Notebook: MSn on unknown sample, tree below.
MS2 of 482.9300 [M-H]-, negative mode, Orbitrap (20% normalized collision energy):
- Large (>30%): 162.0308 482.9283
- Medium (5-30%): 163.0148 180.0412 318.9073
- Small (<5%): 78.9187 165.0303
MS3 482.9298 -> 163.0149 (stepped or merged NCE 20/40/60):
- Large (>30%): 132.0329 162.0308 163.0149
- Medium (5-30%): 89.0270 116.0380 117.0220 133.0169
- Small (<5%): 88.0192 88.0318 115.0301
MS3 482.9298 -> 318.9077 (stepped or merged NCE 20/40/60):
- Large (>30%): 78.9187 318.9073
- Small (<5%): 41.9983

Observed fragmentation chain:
C16H13Br2N4O4- -(C9H10Br2N2O)-> C7H3N2O3-
C16H13Br2N4O4- -(C7H4N2O3)-> C9H9Br2N2O-
Which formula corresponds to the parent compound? C16H14Br2N4O4
Inferred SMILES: Cc1c(Br)cc(NCC(=O)NN=Cc2cc([N+](=O)[O-])ccc2O)cc1Br
Which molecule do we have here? L67
